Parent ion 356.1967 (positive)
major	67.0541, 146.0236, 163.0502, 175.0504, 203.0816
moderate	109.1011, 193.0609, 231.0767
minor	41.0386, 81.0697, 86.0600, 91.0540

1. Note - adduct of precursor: [M+H]+
2. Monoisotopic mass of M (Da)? 355.1896
3. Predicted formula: C20H25N3O3
4. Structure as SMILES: O=C(CCCn1c(=O)[nH]c2ccccc2c1=O)NCCC1=CCCCC1
5. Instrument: Orbitrap ID-X
6. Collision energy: 60% (normalized)
